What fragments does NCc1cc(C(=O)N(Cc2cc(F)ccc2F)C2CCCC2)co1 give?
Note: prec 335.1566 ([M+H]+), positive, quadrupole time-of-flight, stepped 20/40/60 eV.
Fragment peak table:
large (> 30 %) at m/z 127.0361 [C7H5F2+] 267.0944 [C13H13F2N2O2+] 335.1572 [C18H21F2N2O2+].
medium (5–30 %) at m/z 109.0293 [C6H5O2+] 124.0400 [C6H6NO2+] 238.0679 [C12H10F2NO2+] 250.0683 [C13H10F2NO2+] 318.1302 [C18H18F2NO2+].
small (≤ 5 %) at m/z 81.0346 96.0454 101.0206 107.0301 207.0624 [C12H9F2O+] 221.0416 [C12H7F2O2+] 306.1310 [C17H18F2NO2+].
Collision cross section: 177.6
